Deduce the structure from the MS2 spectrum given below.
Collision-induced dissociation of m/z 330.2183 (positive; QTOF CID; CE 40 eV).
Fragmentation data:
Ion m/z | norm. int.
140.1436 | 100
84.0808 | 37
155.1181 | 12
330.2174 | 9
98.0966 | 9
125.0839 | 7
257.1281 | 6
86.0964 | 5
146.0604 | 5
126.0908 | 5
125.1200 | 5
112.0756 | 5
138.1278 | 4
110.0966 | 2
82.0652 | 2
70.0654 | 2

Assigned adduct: [M+H]+. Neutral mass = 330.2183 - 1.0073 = 329.2110 Da.
19 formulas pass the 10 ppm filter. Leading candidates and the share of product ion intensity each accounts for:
C16H28FN3O3 -1.4 ppm, 95%
C19H27N3O2 +2.1 ppm, 100%
C12H24FN9O +6.8 ppm, 97%
C16H31N3O2S -8.1 ppm, 95%
Note: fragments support C19H27N3O2 best. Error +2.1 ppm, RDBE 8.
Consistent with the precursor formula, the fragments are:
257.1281 C15H17N2O2+, loss of C4H11N
155.1181 C8H15N2O+, loss of C11H13NO
146.0604 C9H8NO+, loss of C10H20N2O
140.1436 C9H18N+, loss of C10H10N2O2
126.0908 C7H12NO+, loss of C12H16N2O
125.0839 C7H11NO+, loss of C12H17N2O
98.0966 C6H12N+, loss of C13H16N2O2
86.0964 C5H12N+, loss of C14H16N2O2
84.0808 C5H10N+, loss of C14H18N2O2; tetrahydropyridinium (piperidine type)
Each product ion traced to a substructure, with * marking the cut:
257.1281 *CCC(CC*)NC(=O)COc1ccc(CC#N)cc1
155.1181 *CC(=O)NC1CCN(C*)CC1
146.0604 *COc1ccc(CC#N)cc1
140.1436 *C1CCN(CC(C)C)CC1
Verdict: CC(C)CN1CCC(NC(=O)COc2ccc(CC#N)cc2)CC1 (formula C19H27N3O2).
